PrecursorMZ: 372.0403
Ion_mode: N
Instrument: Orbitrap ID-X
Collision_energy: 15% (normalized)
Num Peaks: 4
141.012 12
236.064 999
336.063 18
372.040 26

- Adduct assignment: [M+Cl]-
- Computed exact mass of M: 337.0697
- Formula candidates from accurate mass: C11H17Cl2N5O3 (+0.2 ppm), C15H13F2N3O2S (+3.7 ppm), C17H20ClNS2 (-5.0 ppm); 44 CHNOPSFCl formulas within 5 ppm
- Chemical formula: C15H13F2N3O2S
- Parent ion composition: C15H13ClF2N3O2S-
- Annotation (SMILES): c1c(C)nc2n(c1=O)C(CC(=O)Nc1ccc(F)c(F)c1)CS2
